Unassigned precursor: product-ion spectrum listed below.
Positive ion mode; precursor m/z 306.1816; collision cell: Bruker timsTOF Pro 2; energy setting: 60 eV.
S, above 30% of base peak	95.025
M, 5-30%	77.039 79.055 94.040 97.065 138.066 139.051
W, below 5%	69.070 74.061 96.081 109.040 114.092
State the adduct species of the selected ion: [M+H]+. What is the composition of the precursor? C16H24N3O3+. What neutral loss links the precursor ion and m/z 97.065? C10H15N3O2. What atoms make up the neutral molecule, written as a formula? C16H23N3O3. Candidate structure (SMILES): O=C(c1ccnn1C1CCC1)N1CCOC2(CCCOC2)C1. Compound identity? 4-(1-cyclobutyl-1H-pyrazole-5-carbonyl)-1,8-dioxa-4-azaspiro[5.5]undecane.
